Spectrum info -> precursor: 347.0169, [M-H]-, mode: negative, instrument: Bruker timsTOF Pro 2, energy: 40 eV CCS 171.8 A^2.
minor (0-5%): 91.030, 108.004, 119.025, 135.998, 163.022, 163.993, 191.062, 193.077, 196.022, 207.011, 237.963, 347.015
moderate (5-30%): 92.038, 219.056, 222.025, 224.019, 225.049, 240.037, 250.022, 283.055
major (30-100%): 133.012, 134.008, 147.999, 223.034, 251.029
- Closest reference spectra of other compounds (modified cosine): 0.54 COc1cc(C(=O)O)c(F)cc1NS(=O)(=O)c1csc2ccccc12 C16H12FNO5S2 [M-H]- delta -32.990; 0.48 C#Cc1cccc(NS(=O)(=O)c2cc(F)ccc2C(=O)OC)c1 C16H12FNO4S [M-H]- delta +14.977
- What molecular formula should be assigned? C15H12N2O4S2
- Precursor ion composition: C15H11N2O4S2-
- Fragment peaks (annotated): 147.999 C8H4OS-, 133.012 C8H5S-, 92.038 C5H4N2-
- What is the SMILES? c1ccc2sc(C(=O)OC)c(S(=O)(=O)Nc3cccnc3)c2c1
